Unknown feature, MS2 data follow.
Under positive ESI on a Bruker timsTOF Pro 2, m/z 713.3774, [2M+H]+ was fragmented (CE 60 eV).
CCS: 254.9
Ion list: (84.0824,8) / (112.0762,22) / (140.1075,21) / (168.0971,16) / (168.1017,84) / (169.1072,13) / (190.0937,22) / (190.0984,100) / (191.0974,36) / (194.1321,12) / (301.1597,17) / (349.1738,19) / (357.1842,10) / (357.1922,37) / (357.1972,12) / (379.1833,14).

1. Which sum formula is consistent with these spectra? C19H24N4O3
2. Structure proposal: C(=O)(C1CCCN(C(=O)CC)C1)N(C)Cc1nc2ccccc2c(=O)[nH]1
3. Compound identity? N-methyl-N-[(4-oxo-3,4-dihydroquinazolin-2-yl)methyl]-1-propanoylpiperidine-3-carboxamide
